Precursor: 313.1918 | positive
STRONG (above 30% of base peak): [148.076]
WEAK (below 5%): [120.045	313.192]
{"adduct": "[M+H]+", "candidate_formulas": "C14H27F3N2S (-0.6 ppm), C19H24N2O2 (+2.4 ppm), C12H29N2O5P (+10.0 ppm); 26 CHNOPSFCl formulas within 10 ppm", "formula": "C19H24N2O2", "smiles": "Cc1cccc(CC(CO)NC(=O)c2cc[nH]c2C2CCC2)c1", "instrument": "Bruker timsTOF Pro 2", "collision_energy": "20 eV", "ccs": "177.3"}
